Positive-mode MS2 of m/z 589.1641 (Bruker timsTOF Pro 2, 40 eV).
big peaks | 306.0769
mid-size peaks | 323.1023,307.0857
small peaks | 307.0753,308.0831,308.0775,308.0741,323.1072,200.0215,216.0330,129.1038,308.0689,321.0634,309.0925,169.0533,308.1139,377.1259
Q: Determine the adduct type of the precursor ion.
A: [2M+Na]+
Q: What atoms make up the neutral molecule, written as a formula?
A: C13H17NO4S
Q: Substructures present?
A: sulfonamide; benzene ring
Q: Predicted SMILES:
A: O=S(=O)(NC1CCCC1)c1ccc2c(c1)OCCO2
Q: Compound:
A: N-cyclopentyl-2,3-dihydro-1,4-benzodioxine-6-sulfonamide
